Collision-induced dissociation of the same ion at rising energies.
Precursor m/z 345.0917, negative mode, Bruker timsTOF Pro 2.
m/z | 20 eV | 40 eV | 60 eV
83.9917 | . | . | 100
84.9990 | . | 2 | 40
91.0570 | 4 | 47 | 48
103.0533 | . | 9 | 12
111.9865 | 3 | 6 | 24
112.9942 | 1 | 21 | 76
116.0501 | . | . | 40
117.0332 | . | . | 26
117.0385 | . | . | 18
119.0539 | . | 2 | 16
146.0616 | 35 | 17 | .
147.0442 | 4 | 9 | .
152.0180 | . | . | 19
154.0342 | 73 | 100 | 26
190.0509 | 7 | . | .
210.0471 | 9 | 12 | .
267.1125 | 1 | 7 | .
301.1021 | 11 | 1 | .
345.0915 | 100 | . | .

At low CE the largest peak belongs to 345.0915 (C17H17N2O4S-); by high CE, 83.9917 (C3H2NS-) is largest.
Adduct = [M-H]-
Formula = C17H18N2O4S
Smiles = O=C(NC(Cc1ccccc1)C(=O)O)c1cnc(C2CCCO2)s1
